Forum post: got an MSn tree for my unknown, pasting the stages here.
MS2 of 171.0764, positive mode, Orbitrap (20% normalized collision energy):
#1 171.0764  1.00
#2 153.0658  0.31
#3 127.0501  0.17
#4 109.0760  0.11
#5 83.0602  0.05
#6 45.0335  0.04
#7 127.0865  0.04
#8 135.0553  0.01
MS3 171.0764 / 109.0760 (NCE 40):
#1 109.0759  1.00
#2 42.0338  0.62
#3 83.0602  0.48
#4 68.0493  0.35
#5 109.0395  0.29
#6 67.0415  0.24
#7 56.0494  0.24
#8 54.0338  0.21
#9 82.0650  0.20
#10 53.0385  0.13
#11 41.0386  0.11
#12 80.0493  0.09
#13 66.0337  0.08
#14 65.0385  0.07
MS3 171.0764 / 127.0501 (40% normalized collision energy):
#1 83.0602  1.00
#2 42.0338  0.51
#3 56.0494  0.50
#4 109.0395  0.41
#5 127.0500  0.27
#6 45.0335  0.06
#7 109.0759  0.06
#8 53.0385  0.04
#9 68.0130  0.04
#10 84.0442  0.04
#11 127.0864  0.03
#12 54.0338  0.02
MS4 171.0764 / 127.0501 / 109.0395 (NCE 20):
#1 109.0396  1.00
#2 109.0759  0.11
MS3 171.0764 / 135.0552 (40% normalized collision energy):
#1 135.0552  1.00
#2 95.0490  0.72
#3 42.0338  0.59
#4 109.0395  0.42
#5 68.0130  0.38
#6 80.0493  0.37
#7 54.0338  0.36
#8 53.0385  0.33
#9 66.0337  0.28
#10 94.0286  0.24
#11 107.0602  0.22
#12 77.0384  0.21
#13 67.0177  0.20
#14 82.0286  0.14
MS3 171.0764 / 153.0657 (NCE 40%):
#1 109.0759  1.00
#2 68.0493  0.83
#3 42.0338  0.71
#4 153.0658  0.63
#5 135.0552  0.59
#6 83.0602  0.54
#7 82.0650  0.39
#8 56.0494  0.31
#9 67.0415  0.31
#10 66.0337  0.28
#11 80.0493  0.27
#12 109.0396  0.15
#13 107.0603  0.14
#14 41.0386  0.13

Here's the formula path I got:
C7H11N2O3+, minus CH2O3 gives C6H9N2+
C7H11N2O3+, minus C2H4O gives C5H7N2O2+, minus H2O gives C5H5N2O+
C7H11N2O3+, minus H4O2 gives C7H7N2O+
C7H11N2O3+, minus H2O gives C7H9N2O2+
ADDUCT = [M+H]+
FORMULA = C7H10N2O3
SMILES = c1(C)c(C(=O)O)cnn1CCO
